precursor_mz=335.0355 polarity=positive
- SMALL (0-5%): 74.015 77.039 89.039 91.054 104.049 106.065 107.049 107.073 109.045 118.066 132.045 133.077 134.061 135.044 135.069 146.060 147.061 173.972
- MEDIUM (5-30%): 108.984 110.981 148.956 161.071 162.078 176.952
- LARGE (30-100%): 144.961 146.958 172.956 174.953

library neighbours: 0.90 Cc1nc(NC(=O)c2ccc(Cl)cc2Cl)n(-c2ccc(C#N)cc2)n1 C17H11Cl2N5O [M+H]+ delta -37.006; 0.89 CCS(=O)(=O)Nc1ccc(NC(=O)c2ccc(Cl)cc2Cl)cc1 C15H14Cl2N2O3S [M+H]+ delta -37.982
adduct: [M+H]+
neutral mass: 334.0276
formula: C16H12Cl2N2O2
smiles: CN1Cc2ccc(NC(=O)c3ccc(Cl)cc3Cl)cc2C1=O
instrument: Bruker timsTOF Pro 2
collision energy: 60 eV
ccs: 179.7
